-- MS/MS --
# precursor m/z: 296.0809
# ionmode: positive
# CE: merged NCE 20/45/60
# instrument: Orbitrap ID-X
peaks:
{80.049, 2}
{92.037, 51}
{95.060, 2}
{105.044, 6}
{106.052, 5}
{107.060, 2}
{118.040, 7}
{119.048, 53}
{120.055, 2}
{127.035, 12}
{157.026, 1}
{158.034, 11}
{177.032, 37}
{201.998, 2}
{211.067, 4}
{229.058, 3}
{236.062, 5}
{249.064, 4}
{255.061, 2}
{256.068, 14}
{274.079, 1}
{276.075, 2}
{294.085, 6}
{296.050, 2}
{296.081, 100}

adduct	[M+H]+
neutral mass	295.0733
precursor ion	C14H10F4N3+
fragments	256.068 C14H8F2N3+; 177.032 C8H5F4+; 127.035 C7H5F2+; 119.048 C6H5N3+; 92.037 C5H4N2+
formula	C14H9F4N3
groups	aniline nitrogen; nitrile; benzene ring; pyridine; trifluoromethyl; aryl fluoride
smiles	N#Cc1ccc(NCc2cc(F)cc(C(F)(F)F)c2)cn1
